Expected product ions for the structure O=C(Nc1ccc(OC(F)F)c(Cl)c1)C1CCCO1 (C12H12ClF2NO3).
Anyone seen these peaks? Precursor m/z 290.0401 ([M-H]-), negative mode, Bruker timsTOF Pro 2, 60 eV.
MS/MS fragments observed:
167.987  100
132.009  32 <C7H2NO2->
151.991  9 <C7H3ClNO->
89.002  8 <C6HO->
88.019  7 <C6H2N->
140.999  6
CCS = 161.5
